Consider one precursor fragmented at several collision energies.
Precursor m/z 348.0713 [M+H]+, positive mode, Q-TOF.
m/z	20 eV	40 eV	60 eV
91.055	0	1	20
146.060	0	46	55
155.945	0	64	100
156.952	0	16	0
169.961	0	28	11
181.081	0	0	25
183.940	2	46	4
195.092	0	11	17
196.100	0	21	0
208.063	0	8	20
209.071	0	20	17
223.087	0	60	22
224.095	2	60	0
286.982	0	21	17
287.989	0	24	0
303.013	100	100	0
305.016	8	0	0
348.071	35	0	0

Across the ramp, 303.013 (C14H12BrN2O+) is the base peak at the low end and 155.945 (C5H3BrN+) at the high end.
- Assign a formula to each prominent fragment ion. 303.013 C14H12BrN2O+; 287.989 C13H9BrN2O+; 286.982 C13H8BrN2O+; 224.095 C14H12N2O+; 223.087 C14H11N2O+; 209.071 C13H9N2O+; 208.063 C13H8N2O+; 196.100 C13H12N2+
- So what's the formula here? C16H18BrN3O
- Please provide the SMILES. c1(C)cc(CN(C)C)cc(NC(=O)c2ncccc2Br)c1
